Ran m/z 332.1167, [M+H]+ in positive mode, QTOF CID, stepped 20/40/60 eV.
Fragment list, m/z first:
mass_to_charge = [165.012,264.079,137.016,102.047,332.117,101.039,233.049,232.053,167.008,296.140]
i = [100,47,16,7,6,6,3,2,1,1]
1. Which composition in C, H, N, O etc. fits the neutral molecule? C17H18ClN3O2
2. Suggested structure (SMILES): COC1CC(c2ncc[nH]2)N(Cc2c(Cl)oc3ccccc23)C1
3. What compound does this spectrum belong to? 2-[(4R)-1-[(2-chloro-1-benzofuran-3-yl)methyl]-4-methoxypyrrolidin-2-yl]-1H-imidazole
